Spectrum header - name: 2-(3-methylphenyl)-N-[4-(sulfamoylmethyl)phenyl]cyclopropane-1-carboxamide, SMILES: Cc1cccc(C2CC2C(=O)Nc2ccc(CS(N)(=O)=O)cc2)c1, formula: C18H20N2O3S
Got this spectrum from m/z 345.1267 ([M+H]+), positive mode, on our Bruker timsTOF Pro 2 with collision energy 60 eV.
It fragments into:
77.0394 81 C6H5+
79.0550 47 C6H7+
89.0390 34 C7H5+
91.0546 305 C7H7+
105.0704 37 C8H9+
106.0657 999 C7H8N+
115.0548 471 C9H7+
116.0619 289 C9H8+
129.0700 70 C10H9+
131.0861 215 C10H11+
141.0705 417 C11H9+
144.0575 629 C10H8O+
159.0804 35 C11H11O+
